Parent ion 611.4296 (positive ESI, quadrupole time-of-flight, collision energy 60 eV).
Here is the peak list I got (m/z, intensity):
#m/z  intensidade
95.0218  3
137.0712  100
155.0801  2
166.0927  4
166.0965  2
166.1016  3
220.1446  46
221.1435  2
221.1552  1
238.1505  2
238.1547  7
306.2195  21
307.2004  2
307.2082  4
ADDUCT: [2M+H]+
NEUTRAL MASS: 305.2103
FORMULA: C17H27N3O2
FRAGMENTS: 306.2195 C17H28N3O2+; 220.1446 C12H18N3O+; 137.0712 C7H9N2O+
SMILES: CC(C)n1cnc(C(=O)N2CCC(OC3CCCC3)CC2)c1
